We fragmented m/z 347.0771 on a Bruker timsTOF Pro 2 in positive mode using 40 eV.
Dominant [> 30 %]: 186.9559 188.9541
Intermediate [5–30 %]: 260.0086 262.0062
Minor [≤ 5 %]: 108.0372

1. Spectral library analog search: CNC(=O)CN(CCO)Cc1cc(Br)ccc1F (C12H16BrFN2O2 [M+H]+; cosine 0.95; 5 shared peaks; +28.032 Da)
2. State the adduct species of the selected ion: [M+H]+
3. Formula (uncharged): C14H20BrFN2O2
4. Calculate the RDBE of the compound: 5
5. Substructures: amide, alcohol, tertiary amine, benzene ring, aryl fluoride, aryl bromide
6. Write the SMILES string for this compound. CC(C)NC(=O)CN(CCO)Cc1cc(Br)ccc1F
